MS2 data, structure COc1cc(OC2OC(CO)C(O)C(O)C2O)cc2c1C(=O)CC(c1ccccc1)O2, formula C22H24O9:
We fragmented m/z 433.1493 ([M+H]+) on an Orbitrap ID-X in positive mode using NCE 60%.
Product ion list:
	271.0965 : 6 "C16H15O4+"
	167.0338 : 100 "C8H7O4+"
	131.0491 : 8 "C9H7O+"
	103.0541 : 2 "C8H7+"
